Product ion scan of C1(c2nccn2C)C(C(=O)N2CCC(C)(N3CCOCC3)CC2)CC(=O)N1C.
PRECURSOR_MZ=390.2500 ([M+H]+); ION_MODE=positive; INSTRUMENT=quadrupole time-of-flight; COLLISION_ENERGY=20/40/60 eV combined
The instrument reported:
390.2511 = 100 C20H32N5O3+ / 303.1830 = 87 C16H23N4O2+
124.0875 = 32 C6H10N3+ / 206.0928 = 26 C10H12N3O2+
178.0984 = 13 C9H12N3O+ / 124.0398 = 12 C6H6NO2+
83.0610 = 10 C4H7N2+ / 82.0654 = 10 C5H8N+
121.0766 = 7 C7H9N2+ / 96.0809 = 6 C6H10N+
175.0510 = 6 C9H7N2O2+ / 208.1089 = 6 C10H14N3O2+
88.0760 = 6 C4H10NO+ / 272.1406 = 5 C15H18N3O2+
162.1034 = 5 C9H12N3+ / 124.0761 = 5 C7H10NO+
221.1293 = 5 C12H17N2O2+ / 149.0714 = 5 C8H9N2O+
190.1344 = 4 C11H16N3+ / 100.0761 = 3 C5H10NO+
